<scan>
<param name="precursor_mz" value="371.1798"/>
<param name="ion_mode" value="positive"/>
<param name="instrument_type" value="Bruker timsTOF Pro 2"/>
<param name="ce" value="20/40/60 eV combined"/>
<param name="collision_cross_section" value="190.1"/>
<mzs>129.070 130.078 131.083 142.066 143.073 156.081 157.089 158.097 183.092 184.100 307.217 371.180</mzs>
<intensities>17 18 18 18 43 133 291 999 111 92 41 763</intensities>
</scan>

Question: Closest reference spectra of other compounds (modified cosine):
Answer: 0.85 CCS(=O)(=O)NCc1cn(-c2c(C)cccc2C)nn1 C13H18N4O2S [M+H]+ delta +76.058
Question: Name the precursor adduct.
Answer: [M+H]+
Question: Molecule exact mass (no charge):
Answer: 370.1715
Question: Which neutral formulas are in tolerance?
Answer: C11H27N6O6P (-1.2 ppm), C20H31ClO2S (-2.2 ppm), C21H26N2O2S (+2.8 ppm), C15H26ClF3N4O (-5.9 ppm); 74 CHNOPSFCl formulas within 10 ppm
Question: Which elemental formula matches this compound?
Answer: C21H26N2O2S
Question: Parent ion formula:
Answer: C21H27N2O2S+
Question: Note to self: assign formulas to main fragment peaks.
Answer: 184.100 C12H12N2+; 183.092 C12H11N2+; 158.097 C11H12N+; 157.089 C11H11N+; 156.081 C11H10N+
Question: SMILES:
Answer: Cc1ccc2ncc(CN3C4CC5CCC4(CS3(=O)=O)C5(C)C)cc2c1
